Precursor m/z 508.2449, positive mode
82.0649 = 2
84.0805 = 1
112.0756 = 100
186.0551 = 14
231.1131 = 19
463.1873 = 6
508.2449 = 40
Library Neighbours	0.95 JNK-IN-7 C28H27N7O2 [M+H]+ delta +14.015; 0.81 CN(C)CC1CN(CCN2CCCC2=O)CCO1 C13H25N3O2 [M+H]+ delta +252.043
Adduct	[M+H]+
Formula	C29H29N7O2
Precursor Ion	C29H30N7O2+
Fragments	463.1873 C27H23N6O2+, 231.1131 C13H15N2O2+, 186.0551 C11H8NO2+, 112.0756 C6H10NO+
Rdbe	19
Class	Anilides
Smiles	Cc1cc(NC(=O)c2cccc(NC(=O)C=CCN(C)C)c2)ccc1Nc1nccc(-c2cccnc2)n1
Name	JNK-IN-8
Instrument	Orbitrap ID-X
Collision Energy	20% (normalized)
